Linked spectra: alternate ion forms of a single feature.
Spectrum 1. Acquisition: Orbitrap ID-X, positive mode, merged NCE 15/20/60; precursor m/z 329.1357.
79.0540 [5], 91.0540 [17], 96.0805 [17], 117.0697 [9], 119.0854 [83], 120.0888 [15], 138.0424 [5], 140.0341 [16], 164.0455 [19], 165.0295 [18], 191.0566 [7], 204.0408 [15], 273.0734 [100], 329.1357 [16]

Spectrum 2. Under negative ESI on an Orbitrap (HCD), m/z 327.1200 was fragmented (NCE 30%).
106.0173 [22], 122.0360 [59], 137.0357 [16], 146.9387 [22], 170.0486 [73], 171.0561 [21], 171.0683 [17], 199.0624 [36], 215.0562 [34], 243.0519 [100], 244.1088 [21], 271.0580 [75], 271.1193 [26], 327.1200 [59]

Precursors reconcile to 328.1284 from 329.1357 as [M+H]+; 328.1273 from 327.1200 as [M-H]-.
Formula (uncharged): C15H16N6O3. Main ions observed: from the [M+H]+ precursor, 273.0734 C11H9N6O3+, 204.0408 C9H6N3O3+. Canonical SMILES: CC(C)(C)OC(=O)c1ccc(-n2[nH]cc(-n3ccnn3)c2=O)nc1. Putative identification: IOX4.
